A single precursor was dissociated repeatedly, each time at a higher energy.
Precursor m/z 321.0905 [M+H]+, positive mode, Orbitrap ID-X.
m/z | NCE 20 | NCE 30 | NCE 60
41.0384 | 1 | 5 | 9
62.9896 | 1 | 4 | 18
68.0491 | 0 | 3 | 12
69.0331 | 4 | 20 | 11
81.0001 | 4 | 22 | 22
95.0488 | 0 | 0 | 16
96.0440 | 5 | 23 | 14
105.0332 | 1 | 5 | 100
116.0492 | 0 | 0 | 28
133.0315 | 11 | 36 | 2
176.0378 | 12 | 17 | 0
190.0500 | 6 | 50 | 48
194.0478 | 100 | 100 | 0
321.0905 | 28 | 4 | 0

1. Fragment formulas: 176.0378 C6H10NO3S+; 133.0315 C5H9O2S+; 116.0492 C8H6N+; 96.0440 C5H6NO+; 81.0001 CH5O2S+; 69.0331 C4H5O+; 68.0491 C4H6N+; 62.9896 CH3OS+
2. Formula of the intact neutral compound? C15H16N2O4S
3. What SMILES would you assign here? CS(=O)(=O)C1CCN(C(=O)c2cc(-c3ccccc3)on2)C1
